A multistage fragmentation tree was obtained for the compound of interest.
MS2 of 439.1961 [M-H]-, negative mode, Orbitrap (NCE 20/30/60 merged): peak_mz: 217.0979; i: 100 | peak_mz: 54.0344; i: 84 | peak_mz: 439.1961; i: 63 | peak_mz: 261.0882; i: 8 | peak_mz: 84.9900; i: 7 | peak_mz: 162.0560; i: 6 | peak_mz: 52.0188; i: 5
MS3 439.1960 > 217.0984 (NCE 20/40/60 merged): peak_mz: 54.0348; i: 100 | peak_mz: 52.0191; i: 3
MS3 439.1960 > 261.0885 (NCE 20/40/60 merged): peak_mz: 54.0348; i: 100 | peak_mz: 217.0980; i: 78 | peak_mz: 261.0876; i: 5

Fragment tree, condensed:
C21H26F3N4O3- -(C9H13F3N2O)-> C12H13N2O2-
1. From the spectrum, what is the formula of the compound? C21H27F3N4O3
2. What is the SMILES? COc1ccc(OC)c(-c2cc(C(=O)NCC3CCN(CC(F)(F)F)CC3)n(C)n2)c1
